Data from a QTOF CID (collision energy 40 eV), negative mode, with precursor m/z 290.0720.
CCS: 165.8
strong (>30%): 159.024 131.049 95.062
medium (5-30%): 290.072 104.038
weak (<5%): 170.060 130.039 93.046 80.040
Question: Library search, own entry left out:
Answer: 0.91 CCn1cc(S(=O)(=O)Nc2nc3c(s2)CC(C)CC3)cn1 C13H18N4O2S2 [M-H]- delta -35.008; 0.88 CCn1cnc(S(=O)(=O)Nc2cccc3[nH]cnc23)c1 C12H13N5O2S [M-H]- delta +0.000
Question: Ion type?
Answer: [M-H]-
Question: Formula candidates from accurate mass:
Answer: C12H13N5O2S (+1.0 ppm), C17H10FN3O (-5.2 ppm), C12H10FN5O3 (+8.6 ppm); 41 CHNOPSFCl formulas within 10 ppm
Question: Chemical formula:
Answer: C12H13N5O2S
Question: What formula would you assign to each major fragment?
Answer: 159.024 C5H7N2O2S-, 130.039 C7H4N3-, 95.062 C5H7N2-
Question: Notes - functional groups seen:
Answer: aniline nitrogen, sulfonamide, benzene ring, pyrazole
Question: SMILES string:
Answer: Cc1nn(C)cc1S(=O)(=O)Nc1cccc2[nH]ncc12
